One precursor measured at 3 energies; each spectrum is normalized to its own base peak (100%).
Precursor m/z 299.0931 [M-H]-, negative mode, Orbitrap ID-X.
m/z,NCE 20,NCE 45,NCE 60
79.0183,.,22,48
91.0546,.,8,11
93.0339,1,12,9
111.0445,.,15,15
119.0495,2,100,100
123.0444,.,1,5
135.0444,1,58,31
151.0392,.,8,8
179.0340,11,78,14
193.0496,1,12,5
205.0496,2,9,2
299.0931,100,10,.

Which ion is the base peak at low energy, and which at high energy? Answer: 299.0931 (C17H15O5-) and 119.0495 (C8H7O-), respectively.
Question: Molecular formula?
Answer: C17H16O5
Question: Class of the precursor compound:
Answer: Phenylpropanoids and polyketides > Flavonoids > Flavans
Question: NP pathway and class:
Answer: Shikimates and Phenylpropanoids; Flavonoids
Question: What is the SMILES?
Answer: Cc1c(O)c(C)c2c(c1O)C(=O)CC(c1ccc(O)cc1)O2
Question: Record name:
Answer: Farrerol
Question: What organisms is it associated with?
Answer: Rhododendron dauricum, Rhododendron farrerae, Bauhinia glauca and others
